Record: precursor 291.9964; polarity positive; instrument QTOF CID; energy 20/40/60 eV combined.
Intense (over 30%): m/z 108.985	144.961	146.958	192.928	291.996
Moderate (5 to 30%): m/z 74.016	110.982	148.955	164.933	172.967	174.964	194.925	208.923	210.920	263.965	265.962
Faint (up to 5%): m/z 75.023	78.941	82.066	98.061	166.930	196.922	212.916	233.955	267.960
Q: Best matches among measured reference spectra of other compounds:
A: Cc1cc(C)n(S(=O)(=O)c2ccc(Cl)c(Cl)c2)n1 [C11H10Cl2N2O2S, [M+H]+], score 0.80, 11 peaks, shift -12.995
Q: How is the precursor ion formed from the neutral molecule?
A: [M+H-H2O]+
Q: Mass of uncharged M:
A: 308.9993
Q: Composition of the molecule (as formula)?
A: C11H13Cl2NO3S
Q: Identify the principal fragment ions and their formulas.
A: 263.965 C9H8Cl2NO2S+; 208.923 C6H3Cl2O2S+; 192.928 C6H3Cl2OS+; 144.961 C6H3Cl2+; 108.985 C6H2Cl+
Q: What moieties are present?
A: alcohol, sulfonamide, benzene ring, aryl chloride
Q: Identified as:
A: 3,5-dichloro-N-[1-(hydroxymethyl)cyclopropyl]-N-methylbenzene-1-sulfonamide
Q: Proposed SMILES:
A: CN(C1(CO)CC1)S(=O)(=O)c1cc(Cl)cc(Cl)c1
